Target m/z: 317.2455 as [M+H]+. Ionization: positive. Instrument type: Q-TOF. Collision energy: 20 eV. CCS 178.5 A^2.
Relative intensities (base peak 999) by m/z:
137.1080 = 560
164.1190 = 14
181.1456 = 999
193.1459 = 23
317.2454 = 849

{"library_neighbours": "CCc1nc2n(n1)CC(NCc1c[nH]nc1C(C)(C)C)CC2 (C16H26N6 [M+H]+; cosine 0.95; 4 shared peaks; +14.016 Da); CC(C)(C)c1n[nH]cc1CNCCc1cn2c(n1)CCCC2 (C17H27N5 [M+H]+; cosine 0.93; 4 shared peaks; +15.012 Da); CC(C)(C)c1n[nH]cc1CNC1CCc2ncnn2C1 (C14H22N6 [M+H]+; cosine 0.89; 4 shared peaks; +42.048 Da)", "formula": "C17H28N6", "smiles": "CC(C)c1nc2n(n1)CC(NCc1c[nH]nc1C(C)(C)C)CC2"}
